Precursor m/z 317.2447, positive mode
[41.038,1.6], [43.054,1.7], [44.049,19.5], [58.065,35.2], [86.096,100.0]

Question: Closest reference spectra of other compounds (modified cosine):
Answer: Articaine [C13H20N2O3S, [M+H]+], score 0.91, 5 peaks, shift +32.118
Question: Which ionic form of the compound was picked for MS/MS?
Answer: [M+H]+
Question: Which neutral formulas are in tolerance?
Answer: C17H28N6 (-0.4 ppm), C19H31F3 (-1.1 ppm), C16H32N2O4 (+3.8 ppm), C14H29FN6O (-4.0 ppm)
Question: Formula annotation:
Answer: C17H28N6
Question: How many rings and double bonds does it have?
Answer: 7
Question: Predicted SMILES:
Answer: CCCN(C)Cc1nc2nc(C)cc(N3CCCCCC3)n2n1
Question: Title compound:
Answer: {[7-(AZEPAN-1-YL)-5-METHYL-[1,2,4]TRIAZOLO[1,5-A]PYRIMIDIN-2-YL]METHYL}(METHYL)PROPYLAMINE
Question: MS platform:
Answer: Orbitrap ID-X
Question: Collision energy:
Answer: 60% (normalized)
